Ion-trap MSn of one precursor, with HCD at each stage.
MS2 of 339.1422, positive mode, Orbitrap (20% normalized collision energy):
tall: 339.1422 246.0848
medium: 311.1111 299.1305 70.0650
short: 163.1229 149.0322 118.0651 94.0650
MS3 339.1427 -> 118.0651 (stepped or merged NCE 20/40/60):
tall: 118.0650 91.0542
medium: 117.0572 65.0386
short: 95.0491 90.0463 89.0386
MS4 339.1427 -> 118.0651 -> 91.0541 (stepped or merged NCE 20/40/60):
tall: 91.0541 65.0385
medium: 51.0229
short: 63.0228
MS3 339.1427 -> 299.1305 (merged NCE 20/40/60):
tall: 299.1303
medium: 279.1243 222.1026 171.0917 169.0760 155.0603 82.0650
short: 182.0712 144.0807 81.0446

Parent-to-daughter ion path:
C16H18F3N4O+ -(C8H10F3N3O)-> C8H8N+ -(CHN)-> C7H7+
C16H18F3N4O+ -(F2H2)-> C16H16FN4O+
Question: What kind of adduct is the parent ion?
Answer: [M+H]+
Question: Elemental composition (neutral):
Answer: C16H17F3N4O
Question: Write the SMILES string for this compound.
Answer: n1c(C(F)(F)F)ccn1CC(=O)N1CCC(Nc2ccccc2)C1
